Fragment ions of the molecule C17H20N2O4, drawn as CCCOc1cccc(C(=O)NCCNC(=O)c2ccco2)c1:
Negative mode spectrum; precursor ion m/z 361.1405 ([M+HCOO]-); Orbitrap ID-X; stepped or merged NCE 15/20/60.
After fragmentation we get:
intense [30-100%]: 44.998, 315.135 | moderate [5-30%]: 41.998 | faint [0-5%]: 67.018
